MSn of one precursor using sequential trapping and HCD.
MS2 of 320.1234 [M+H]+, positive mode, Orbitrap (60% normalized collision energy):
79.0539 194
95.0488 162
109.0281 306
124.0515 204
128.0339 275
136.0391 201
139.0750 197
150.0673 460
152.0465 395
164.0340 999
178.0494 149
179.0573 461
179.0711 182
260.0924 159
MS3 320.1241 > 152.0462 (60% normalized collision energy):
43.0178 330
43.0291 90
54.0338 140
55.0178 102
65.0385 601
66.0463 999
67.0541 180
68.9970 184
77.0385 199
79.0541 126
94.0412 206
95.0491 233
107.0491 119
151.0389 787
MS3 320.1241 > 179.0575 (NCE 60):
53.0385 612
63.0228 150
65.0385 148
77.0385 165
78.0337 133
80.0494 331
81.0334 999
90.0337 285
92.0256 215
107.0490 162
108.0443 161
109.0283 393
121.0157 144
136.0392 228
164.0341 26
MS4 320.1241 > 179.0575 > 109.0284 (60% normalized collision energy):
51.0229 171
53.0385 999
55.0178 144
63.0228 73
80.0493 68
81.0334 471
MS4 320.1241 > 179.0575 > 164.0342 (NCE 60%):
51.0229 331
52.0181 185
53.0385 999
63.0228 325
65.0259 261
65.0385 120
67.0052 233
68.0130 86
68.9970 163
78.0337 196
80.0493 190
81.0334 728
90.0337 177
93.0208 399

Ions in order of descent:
C15H18N3O5+ -(C9H12O3)-> C6H6N3O2+
C15H18N3O5+ -(C6H9N2O2)-> C9H9NO3+ -(CH3)-> C8H6NO3+
Question: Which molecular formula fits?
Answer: C15H17N3O5
Question: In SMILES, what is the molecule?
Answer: COc1cc(OC)c(OC)cc1C=NNC(=O)c1cc(C)on1
